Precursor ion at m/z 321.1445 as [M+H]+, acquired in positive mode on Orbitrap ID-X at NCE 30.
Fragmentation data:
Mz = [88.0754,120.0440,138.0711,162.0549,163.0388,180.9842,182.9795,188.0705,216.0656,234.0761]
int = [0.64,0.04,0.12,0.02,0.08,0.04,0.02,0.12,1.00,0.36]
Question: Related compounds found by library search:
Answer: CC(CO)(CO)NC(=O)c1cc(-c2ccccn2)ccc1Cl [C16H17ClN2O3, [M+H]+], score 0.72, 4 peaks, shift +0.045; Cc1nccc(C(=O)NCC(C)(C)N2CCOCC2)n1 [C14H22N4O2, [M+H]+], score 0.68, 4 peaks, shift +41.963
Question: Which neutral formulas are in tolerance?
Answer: C16H20N2O5 (0.0 ppm), C15H26FO2PS (-0.9 ppm), C11H23F3N2O3S (-2.9 ppm), C9H17F5N6O (-3.7 ppm), C9H17FN8O4 (+4.8 ppm); 24 CHNOPSFCl formulas within 5 ppm
Question: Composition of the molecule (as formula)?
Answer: C16H20N2O5
Question: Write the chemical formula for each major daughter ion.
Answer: 234.0761 C12H12NO4+, 216.0656 C12H10NO3+, 188.0705 C11H10NO2+, 120.0440 C7H6NO+, 88.0754 C4H10NO+
Question: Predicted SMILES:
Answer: O=C(O)CCCC(=O)Nc1ccccc1C(=O)N1CCOCC1
Question: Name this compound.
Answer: 5-[2-(4-morpholinylcarbonyl)anilino]-5-oxopentanoic acid
